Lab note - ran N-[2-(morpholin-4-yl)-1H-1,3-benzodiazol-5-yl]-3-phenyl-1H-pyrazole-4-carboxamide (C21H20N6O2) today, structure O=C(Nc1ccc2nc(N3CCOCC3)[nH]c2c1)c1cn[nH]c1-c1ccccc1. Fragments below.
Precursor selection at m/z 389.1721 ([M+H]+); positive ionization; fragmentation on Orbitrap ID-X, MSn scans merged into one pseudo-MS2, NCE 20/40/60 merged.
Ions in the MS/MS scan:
strong (>30%): 171.055 [C10H7N2O+] 389.172 [C21H21N6O2+]
medium (5-30%): 89.038 95.049 116.049 133.063 [C7H7N3+] 144.044 145.076 [C9H9N2+] 160.051 [C8H6N3O+] 161.082 [C8H9N4+] 173.082 [C9H9N4+] 174.090 [C9H10N4+] 175.098 [C9H11N4+] 201.077 [C10H9N4O+] 217.109 [C11H13N4O+] 218.116 219.124 [C11H15N4O+] 245.103 [C12H13N4O2+]
weak (<5%): 147.066 [C7H7N4+] 160.074 [C8H8N4+]
